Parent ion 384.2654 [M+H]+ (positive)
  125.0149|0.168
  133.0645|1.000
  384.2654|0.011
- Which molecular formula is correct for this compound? C23H33N3O2
- Assign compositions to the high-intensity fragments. 133.0645 C9H9O+
- Substance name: 1-[4-({1-[(2,3-dihydro-1-benzofuran-5-yl)methyl]piperidin-4-yl}oxy)but-2-yn-1-yl]-4-methylpiperazine
- Tentative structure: CN1CCN(CC#CCOC2CCN(Cc3ccc4c(c3)CCO4)CC2)CC1
- Which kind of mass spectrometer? Orbitrap ID-X
- Energy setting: 30% (normalized)
